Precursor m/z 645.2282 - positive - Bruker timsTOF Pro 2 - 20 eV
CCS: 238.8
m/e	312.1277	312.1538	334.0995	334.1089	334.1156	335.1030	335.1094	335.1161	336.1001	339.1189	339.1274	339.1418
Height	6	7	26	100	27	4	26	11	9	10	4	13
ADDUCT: [2M+Na]+
NEUTRAL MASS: 311.1191
FORMULA: C15H21NO4S
